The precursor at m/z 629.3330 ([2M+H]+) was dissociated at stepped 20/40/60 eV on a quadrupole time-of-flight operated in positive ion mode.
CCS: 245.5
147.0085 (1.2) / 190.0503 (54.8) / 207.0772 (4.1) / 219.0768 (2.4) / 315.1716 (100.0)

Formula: C18H22N2O3
Suggested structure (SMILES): O=C1NCCOc2ccc(C(=O)N3CCC3C3CCCC3)cc21
